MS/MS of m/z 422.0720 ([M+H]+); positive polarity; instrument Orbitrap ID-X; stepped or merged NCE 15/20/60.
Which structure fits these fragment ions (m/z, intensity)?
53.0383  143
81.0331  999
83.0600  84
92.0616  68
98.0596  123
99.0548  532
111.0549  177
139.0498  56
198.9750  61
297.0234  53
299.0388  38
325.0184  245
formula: C18H20BrN3O4
class: Phenol ethers
smiles: CC(CC(=O)NCc1ccco1)=NNC(=O)COc1ccc(C)cc1Br
